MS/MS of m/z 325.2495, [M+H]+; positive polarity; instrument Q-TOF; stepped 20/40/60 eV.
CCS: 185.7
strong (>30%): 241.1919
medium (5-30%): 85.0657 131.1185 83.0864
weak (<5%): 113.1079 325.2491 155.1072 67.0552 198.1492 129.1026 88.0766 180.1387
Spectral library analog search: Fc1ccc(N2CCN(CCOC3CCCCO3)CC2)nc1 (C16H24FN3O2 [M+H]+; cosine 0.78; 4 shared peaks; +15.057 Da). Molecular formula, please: C18H32N2O3. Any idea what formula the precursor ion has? C18H33N2O3+. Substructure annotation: amide, tertiary amine, piperazine. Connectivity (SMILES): O=C(C1CCCCC1)N1CCN(CCOC2CCCCO2)CC1.
